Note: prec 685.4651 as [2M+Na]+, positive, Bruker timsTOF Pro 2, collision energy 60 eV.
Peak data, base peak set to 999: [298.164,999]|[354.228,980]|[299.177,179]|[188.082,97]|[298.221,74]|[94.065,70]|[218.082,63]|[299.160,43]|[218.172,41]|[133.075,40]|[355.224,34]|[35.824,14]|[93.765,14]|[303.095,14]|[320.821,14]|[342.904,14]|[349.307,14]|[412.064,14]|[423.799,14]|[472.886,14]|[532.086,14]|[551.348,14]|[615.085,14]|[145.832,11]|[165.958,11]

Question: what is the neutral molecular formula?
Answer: C18H29N5O
Question: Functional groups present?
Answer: urea; pyrazole
Question: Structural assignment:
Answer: Cn1ccc(CNC(=O)Nc2cc(C(C)(C)C)nn2C(C)(C)C)c1
Question: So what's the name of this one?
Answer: 1-(1,3-di-tert-butyl-1H-pyrazol-5-yl)-3-[(1-methyl-1H-pyrrol-3-yl)methyl]urea
